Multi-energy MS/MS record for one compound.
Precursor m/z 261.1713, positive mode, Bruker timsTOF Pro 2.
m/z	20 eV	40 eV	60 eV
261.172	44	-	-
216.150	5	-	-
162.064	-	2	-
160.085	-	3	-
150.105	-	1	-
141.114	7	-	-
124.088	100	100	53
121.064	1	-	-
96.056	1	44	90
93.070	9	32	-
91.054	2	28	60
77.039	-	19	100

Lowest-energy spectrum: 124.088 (C6H10N3+) on top. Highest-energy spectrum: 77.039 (C6H5+) on top.
Q: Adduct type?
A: [M+H-NH3]+
Q: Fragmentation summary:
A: 124.088 C6H10N3+, 96.056 C4H6N3+, 93.070 C7H9+, 91.054 C7H7+, 77.039 C6H5+
Q: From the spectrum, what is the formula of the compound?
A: C14H23N5O
Q: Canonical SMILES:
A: CCn1nc(C)c(CNC(=O)C2CC3CC(N)C3C2)n1
